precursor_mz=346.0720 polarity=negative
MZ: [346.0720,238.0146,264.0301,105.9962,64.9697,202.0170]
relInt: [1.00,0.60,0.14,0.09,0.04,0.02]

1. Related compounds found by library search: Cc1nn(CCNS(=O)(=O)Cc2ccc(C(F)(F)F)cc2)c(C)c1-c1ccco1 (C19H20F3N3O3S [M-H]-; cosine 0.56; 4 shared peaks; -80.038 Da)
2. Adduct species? [M-H]-
3. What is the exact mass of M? 347.0803
4. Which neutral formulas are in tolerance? C12H21Cl2F2N3S (-2.5 ppm), C15H16F3NO3S (-2.9 ppm), C10H22NO8PS (-3.2 ppm), C15H22ClNO2S2 (+3.5 ppm), C14H22NO3PS2 (+4.0 ppm); 49 CHNOPSFCl formulas within 5 ppm
5. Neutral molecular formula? C15H16F3NO3S
6. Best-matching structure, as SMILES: CC(Cc1ccco1)NS(=O)(=O)Cc1ccc(C(F)(F)F)cc1
7. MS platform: Orbitrap ID-X
8. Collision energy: 20% (normalized)
